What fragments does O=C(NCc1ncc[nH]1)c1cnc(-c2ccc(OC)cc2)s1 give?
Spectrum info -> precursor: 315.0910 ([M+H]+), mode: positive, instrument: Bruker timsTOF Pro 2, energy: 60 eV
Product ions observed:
-----
> 192.035 / 3 [C9H8N2OS+]
> 190.033 / 30 [C10H8NOS+]
> 177.025 / 2 [C7H5N4S+]
> 175.009 / 6
> 163.022 / 5
> 149.029 / 4 [C8H7NS+]
> 147.014 / 3 [C8H5NS+]
> 146.061 / 6
> 133.053 / 100
> 118.029 / 2
> 103.042 / 14
> 90.034 / 4
> 81.045 / 7 [C4H5N2+]
> 77.038 / 5 [C6H5+]
-----
